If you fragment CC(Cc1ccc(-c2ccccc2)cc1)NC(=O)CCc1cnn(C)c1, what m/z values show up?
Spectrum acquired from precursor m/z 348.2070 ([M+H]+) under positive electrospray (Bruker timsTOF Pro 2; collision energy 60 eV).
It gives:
# low (<5%)
154.0776, 179.0849, 180.0928
# mid (5-30%)
95.0608, 178.0785
# high (>30%)
167.0862, 165.0707, 152.0627
Ion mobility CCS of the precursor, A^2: 177.7
